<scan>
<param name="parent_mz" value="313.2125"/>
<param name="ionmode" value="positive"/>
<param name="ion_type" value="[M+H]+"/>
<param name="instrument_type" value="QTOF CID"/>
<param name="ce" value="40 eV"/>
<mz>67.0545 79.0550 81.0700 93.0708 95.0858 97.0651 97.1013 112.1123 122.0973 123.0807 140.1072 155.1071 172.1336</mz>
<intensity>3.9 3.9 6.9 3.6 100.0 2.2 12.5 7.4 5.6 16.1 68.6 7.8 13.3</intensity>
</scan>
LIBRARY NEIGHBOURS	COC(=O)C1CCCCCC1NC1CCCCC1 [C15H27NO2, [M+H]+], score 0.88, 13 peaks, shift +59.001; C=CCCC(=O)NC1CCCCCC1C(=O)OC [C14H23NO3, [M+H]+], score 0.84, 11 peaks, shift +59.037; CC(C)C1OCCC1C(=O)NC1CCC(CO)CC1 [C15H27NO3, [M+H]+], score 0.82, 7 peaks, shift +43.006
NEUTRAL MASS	312.2049
FORMULA	C16H28N2O4
SMILES	N(C(=O)NC1CCCCCC1C(=O)OC)C1CCC(O)CC1
NAME	methyl 2-{[(4-hydroxycyclohexyl)carbamoyl]amino}cycloheptane-1-carboxylate
